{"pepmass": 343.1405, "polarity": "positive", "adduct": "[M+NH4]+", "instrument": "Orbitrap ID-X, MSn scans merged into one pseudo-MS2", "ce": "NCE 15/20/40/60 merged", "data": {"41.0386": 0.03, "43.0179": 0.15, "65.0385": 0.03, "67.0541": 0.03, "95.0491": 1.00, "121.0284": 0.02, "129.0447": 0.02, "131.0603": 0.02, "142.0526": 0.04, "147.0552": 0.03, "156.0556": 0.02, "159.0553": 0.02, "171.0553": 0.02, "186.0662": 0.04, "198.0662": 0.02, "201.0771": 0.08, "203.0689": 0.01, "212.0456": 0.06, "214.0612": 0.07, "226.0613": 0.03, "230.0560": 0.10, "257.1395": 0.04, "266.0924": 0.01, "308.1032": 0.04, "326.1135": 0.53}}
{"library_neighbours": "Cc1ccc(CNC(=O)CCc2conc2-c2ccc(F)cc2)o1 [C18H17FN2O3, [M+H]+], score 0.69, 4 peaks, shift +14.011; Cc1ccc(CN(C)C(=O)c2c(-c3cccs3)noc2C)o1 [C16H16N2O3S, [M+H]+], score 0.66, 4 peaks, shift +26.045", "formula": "C17H15N3O4", "fragments": "326.1135 C17H16N3O4+, 95.0491 C6H7O+, 43.0179 C2H3O+", "rdbe": "12", "groups": "carboxylic acid; amide; benzene ring; furan; pyrazole", "smiles": "Cc1ccc(CC(=O)Nc2cccc(-n3ccc(C(=O)O)n3)c2)o1"}
